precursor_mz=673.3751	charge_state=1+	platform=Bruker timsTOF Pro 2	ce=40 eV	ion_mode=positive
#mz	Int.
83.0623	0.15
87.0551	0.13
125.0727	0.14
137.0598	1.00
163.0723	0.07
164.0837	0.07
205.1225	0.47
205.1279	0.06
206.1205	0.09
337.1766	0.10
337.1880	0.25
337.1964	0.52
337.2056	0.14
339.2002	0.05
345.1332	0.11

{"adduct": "[2M+H]+", "formula": "C18H25FN2O3", "fragments": "205.1225 C13H17O2+; 137.0598 C8H9O2+; 83.0623 C4H7N2+", "rdbe": "7", "smiles": "C1(F)(C(=O)NCc2ccc(OC3CCCC3)c(OC)c2)CCNC1"}
